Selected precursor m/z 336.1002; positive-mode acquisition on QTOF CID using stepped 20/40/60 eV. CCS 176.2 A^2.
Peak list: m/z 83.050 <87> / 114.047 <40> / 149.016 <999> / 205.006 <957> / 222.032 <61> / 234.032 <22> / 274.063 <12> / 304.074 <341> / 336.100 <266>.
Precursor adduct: [M+H]+. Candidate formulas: C12H21ClF3NO2S (-1.3 ppm), C17H18ClNO4 (+1.5 ppm), C10H15ClF5N5 (-2.1 ppm), C11H24F2NO2PS2 (-7.4 ppm), C20H14FNO3 (-8.5 ppm); 78 CHNOPSFCl formulas within 10 ppm. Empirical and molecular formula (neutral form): C17H18ClNO4. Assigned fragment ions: 304.074 C16H15ClNO3+, 205.006 C11H6ClO2+, 149.016 C9H6Cl+. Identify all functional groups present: amide, methoxy, benzene ring, furan, aryl chloride. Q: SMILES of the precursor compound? o1c(C(=O)NC2COCCC2OC)ccc1-c1ccccc1Cl. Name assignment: rac-5-(2-chlorophenyl)-N-[(3R,4R)-4-methoxyoxan-3-yl]furan-2-carboxamide.
